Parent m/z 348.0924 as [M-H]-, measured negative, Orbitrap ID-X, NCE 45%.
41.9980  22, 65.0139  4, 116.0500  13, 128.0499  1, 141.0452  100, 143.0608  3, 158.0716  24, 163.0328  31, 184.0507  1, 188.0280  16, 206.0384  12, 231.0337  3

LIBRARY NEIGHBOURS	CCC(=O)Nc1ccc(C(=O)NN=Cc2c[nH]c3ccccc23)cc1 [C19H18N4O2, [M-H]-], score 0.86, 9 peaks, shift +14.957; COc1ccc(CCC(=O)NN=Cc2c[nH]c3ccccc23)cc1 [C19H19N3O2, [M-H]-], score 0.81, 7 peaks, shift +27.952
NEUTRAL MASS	349.0997
FORMULA	C18H15N5OS
FRAGMENTS	163.0328 C8H7N2S-, 158.0716 C9H8N3-, 141.0452 C9H5N2-
SMILES	O=C(NN=Cc1c[nH]c2ccccc12)c1cc(-c2ccc(C)s2)[nH]n1
